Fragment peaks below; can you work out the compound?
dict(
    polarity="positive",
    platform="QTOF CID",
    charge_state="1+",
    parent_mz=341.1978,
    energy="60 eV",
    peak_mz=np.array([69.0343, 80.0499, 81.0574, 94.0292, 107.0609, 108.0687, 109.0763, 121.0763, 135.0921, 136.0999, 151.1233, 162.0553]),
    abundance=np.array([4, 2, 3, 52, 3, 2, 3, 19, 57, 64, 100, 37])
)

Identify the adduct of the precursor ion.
[M+H]+
Molecular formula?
C19H24N4O2
Assigned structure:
c1(CN2CCc3c(nc(C(C)C)n3C)C2)nc(-c2ccco2)oc1C
